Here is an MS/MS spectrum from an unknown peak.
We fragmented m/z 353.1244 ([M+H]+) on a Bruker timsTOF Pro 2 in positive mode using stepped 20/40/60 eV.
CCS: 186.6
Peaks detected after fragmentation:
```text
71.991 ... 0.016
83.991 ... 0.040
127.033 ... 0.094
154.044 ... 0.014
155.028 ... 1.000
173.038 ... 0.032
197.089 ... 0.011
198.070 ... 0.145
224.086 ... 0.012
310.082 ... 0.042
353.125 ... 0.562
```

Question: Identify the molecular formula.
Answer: C16H18F2N4OS
Question: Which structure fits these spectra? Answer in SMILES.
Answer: CCNc1nc(C(=O)N2CCN(c3cc(F)ccc3F)CC2)cs1
